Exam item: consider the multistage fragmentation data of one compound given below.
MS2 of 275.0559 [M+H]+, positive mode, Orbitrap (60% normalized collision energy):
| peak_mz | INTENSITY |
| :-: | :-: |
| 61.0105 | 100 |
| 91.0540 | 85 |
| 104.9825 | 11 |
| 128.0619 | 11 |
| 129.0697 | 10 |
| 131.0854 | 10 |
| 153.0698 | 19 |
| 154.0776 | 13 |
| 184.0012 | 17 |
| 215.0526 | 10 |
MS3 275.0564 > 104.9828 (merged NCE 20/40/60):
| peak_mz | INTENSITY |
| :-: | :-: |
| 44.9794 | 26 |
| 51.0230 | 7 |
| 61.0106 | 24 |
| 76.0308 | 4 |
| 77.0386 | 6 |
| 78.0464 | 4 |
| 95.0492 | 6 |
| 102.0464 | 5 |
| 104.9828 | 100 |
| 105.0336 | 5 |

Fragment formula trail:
C15H15OS2+ -(C12H10O)-> C3H5S2+
From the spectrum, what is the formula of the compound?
C15H14OS2
Best-matching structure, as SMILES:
c1ccc(C=C2CCC(=C3SCCS3)C2=O)cc1
